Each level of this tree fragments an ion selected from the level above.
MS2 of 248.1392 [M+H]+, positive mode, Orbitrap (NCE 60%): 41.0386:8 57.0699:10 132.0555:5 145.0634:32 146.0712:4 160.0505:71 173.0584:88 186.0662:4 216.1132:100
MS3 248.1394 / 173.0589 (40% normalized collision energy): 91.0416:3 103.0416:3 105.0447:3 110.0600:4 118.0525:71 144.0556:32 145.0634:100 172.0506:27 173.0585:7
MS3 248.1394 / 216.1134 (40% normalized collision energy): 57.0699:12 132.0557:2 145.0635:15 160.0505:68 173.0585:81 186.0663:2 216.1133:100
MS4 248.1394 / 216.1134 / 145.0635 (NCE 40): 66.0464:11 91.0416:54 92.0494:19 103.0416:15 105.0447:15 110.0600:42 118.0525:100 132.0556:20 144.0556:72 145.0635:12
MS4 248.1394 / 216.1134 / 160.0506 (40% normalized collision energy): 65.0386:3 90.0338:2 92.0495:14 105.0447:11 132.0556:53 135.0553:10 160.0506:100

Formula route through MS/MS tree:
C13H18N3O2+, minus CH4O gives C12H14N3O+, minus C4H7O gives C8H7N3+
C13H18N3O2+, minus CH4O gives C12H14N3O+, minus C4H8 gives C8H6N3O+
Formula	C13H17N3O2
Class	Benzimidazoles / 2-benzimidazolylcarbamic acid esters
Name	Parbendazole
Smiles	CCCCc1ccc2nc(NC(=O)OC)[nH]c2c1
